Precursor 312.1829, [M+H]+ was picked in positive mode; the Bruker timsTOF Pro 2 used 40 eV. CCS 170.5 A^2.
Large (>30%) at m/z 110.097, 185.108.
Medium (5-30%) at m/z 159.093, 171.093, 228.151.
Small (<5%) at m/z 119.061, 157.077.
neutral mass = 311.1746
precursor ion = C17H22N5O+
fragments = 228.151 C14H18N3+; 185.108 C12H13N2+; 171.093 C11H11N2+; 159.093 C10H11N2+; 119.061 C7H7N2+; 110.097 C7H12N+
formula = C17H21N5O
rdbe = 10
groups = tertiary amine, benzene ring, piperidine, imidazole
smiles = Cc1noc(C(C)N2CCC(c3nc4ccccc4[nH]3)CC2)n1
name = 2-{1-[1-(3-methyl-1,2,4-oxadiazol-5-yl)ethyl]piperidin-4-yl}-1H-1,3-benzodiazole
